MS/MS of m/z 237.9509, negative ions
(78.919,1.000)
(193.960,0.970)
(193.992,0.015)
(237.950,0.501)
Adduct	[M-H]-
Formula	C9H6BrNO2
Class	Indoles and derivatives
Groups	carboxylic acid, benzene ring, indole, aryl bromide
Smiles	O=C(O)c1c[nH]c2cc(Br)ccc12
Instrument	Orbitrap ID-X
Collision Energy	NCE 20/30/60 merged
